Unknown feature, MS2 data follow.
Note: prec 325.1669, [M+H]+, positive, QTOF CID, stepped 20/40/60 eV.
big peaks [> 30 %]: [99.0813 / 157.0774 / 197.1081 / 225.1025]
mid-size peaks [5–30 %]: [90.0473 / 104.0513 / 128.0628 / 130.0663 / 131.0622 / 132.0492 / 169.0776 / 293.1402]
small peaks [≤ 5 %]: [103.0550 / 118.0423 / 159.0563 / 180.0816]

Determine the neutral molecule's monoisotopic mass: 324.1586. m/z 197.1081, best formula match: C13H13N2+. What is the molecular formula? C18H20N4O2. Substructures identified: methoxy, benzene ring, pyrazole. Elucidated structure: COC1(c2noc(C(c3ccccc3)n3cccn3)n2)CCCC1.
